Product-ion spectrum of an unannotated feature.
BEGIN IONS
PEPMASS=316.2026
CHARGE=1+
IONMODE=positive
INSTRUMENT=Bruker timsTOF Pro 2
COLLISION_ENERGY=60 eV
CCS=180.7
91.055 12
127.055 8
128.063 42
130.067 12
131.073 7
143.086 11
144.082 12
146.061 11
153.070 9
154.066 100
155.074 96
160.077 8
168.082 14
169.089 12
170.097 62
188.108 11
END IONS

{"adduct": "[M+H]+", "neutral_mass": "315.1947", "precursor_ion": "C18H26N3O2+", "fragments": "170.097 C12H12N+, 155.074 C11H9N+, 154.066 C11H8N+", "formula": "C18H25N3O2", "groups": "amide, lactam, aniline nitrogen, benzene ring, pyrrolidine", "smiles": "Cc1ccc(N2CCCC2)c(C(=O)NC2CCC(=O)N(C)C2)c1"}
